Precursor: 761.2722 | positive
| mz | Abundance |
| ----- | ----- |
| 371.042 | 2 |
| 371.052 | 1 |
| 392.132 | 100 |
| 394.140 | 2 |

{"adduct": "[2M+Na]+", "formula": "C16H18F3N5O2", "instrument": "Bruker timsTOF Pro 2", "collision_energy": "20 eV", "ccs": "255.7"}
